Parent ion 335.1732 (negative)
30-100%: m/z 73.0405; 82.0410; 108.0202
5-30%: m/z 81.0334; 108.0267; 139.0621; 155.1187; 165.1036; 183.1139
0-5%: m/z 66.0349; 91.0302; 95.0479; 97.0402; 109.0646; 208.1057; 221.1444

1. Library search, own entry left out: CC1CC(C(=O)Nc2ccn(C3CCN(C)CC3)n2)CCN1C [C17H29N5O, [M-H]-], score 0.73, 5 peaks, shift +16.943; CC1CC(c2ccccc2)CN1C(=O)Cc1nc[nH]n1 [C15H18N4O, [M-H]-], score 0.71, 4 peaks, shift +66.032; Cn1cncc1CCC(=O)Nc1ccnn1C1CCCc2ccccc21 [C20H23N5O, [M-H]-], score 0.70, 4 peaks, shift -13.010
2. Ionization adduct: [M-H]-
3. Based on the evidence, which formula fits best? C16H24N4O4
4. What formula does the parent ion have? C16H23N4O4-
5. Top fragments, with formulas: 165.1036 C9H13N2O-, 108.0202 C4H2N3O-, 82.0410 C3H4N3-, 81.0334 C5H5O-, 73.0405 C2H5N2O-
6. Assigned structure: CC(C)(C(=O)O)n1ccc(NC(=O)CN2CCCCCCC2=O)n1
7. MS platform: Bruker timsTOF Pro 2
8. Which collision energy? 60 eV
9. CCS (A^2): 178.4
